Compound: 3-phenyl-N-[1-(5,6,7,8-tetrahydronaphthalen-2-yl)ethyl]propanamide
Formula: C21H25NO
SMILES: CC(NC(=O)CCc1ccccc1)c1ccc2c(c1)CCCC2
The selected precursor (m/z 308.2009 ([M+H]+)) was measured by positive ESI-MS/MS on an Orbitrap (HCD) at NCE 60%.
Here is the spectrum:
strong (>30%): 117.0697 131.0854 159.1168
medium (5-30%): 91.0539 105.0696
weak (<5%): 130.0776
